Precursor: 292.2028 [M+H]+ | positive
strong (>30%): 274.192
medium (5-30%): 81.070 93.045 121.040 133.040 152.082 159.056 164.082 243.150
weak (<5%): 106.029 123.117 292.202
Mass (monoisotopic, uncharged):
291.1947
Best-fit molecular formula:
C16H25N3O2
Major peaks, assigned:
274.192 C16H24N3O+; 121.040 C6H5N2O+; 81.070 C6H9+
Annotation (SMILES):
C1(C)(C)CCCC(O)(CNc2ncccc2C(=O)NC)C1
Instrument:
Bruker timsTOF Pro 2
CE:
stepped 20/40/60 eV
CCS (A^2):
173.0
